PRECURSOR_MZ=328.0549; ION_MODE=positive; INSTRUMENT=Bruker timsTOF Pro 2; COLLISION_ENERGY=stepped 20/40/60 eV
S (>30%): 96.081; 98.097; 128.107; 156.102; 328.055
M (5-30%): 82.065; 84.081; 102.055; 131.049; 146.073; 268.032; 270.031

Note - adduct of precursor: [M+H]+
Formula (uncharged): C14H18BrNO3
Name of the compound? 1-[4-(3-bromophenoxy)piperidin-1-yl]-2-methoxyethan-1-one
Can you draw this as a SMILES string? c1ccc(OC2CCN(C(=O)COC)CC2)cc1Br
